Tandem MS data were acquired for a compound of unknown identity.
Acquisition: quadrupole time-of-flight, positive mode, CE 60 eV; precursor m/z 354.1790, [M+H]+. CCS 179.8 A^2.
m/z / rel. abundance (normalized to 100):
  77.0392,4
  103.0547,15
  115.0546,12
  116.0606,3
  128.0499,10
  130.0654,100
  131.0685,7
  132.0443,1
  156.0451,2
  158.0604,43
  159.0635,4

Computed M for [M+H]+: 354.1790 - 1.0073 = 353.1717
A 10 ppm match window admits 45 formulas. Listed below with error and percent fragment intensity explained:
C18H22F3N3O +0.6 ppm, 100%
C13H20FN9O2 -1.9 ppm, 100%
C20H23N3O3 -6.3 ppm, 100%
Tie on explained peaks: C18H22F3N3O vs C20H23N3O3. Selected C18H22F3N3O at +0.6 ppm, RDBE 8.
Fragment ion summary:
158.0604 C10H8NO+, loss of C8H15F3N2
130.0654 C9H8N+, loss of C9H15F3N2O
128.0499 C9H6N+, loss of C9H17F3N2O
This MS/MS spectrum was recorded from N1(CC(F)(F)F)CCN(Cc2cc3ccccc3[nH]c2=O)C(C)(C)C1, which has the formula C18H22F3N3O.
